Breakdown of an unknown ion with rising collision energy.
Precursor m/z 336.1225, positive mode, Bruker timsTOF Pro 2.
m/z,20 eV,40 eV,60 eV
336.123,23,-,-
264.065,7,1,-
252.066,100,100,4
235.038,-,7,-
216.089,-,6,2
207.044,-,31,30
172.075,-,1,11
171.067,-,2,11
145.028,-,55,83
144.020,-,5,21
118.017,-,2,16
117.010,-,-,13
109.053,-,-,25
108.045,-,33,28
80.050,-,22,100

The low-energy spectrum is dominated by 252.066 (C10H11ClN5O+), the high-energy spectrum by 80.050 (C5H6N+).
ADDUCT	[M+H]+
FORMULA	C15H18ClN5O2
SMILES	Nc1ncnc(NCc2ccnc(OC3CCOCC3)c2)c1Cl
